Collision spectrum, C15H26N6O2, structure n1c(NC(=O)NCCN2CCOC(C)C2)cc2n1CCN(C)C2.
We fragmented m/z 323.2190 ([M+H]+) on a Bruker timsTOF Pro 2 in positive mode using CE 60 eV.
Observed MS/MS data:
# ABUNDANT (over 30%)
122.0353,179.0933
# LESS ABUNDANT (5 to 30%)
128.1076,136.0511
# LOW ABUNDANCE (up to 5%)
148.0515,222.1358
Ion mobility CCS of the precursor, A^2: 182.0
